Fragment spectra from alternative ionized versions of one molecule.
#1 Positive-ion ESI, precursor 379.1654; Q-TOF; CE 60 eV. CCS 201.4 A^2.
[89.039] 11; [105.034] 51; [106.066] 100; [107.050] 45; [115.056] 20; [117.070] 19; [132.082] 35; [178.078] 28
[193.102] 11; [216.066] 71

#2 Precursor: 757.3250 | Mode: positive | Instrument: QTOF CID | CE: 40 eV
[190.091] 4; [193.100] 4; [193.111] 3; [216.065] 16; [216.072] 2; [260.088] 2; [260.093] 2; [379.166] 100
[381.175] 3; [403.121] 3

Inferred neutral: 378.1581 from 379.1654 as [M+H]+, 378.1589 from 757.3250 as [2M+H]+
Question: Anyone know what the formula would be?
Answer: C22H22N2O4
Question: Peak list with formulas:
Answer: from the [M+H]+ precursor, 216.066 C12H10NO3+; 132.082 C9H10N+; 107.050 C7H7O+; 106.066 C7H8N+; 105.034 C7H5O+
Question: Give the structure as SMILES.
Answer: O=C(c1ccc(CN2C(=O)CCC2=O)cc1)N1CCOC(c2ccccc2)C1
